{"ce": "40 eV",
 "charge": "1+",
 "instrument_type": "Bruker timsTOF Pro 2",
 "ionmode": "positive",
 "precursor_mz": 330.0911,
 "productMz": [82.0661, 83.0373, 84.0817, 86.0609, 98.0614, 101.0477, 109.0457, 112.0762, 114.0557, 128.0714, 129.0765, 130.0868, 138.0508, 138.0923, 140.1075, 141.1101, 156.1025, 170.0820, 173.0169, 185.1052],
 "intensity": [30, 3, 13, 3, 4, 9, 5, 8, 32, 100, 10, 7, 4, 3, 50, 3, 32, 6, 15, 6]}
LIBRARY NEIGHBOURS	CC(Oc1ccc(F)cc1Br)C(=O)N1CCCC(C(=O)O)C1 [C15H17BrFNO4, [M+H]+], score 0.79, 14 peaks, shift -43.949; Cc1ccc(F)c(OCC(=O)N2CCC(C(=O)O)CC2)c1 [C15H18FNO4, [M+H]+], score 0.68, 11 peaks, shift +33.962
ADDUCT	[M+H]+
NEUTRAL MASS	329.0830
CANDIDATE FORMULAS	C15H17ClFNO4 (+2.5 ppm), C8H11F4N7O3 (-6.5 ppm), C10H15ClF3N5O2 (-8.5 ppm); 70 CHNOPSFCl formulas within 10 ppm
FORMULA	C15H17ClFNO4
DIAGNOSTIC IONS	109.0457 = fluorobenzyl, 84.0817 = tetrahydropyridinium (piperidine type)
RDBE	7
SMILES	CC(Oc1ccc(F)cc1Cl)C(=O)N1CCC(C(=O)O)CC1
